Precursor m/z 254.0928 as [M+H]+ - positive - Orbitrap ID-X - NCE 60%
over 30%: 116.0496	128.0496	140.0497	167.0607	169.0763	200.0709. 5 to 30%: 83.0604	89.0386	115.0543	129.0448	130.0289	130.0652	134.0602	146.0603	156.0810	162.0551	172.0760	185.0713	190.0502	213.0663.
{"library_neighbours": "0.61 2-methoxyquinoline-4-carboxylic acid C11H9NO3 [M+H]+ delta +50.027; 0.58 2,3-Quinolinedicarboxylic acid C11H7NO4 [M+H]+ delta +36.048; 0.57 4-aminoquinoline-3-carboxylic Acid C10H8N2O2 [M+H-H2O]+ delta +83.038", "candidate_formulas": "C6H13ClFN7O (+0.4 ppm), C14H11N3O2 (+1.6 ppm), C8H17Cl2N5 (-2.3 ppm), C9H12ClN7 (+4.9 ppm), C12H16NO3P (-5.0 ppm); 9 CHNOPSFCl formulas within 5 ppm", "formula": "C14H11N3O2", "fragments": "140.0497 C10H6N+, 128.0496 C9H6N+, 83.0604 C4H7N2+", "smiles": "Cc1nccn1-c1cc(C(=O)O)c2ccccc2n1"}
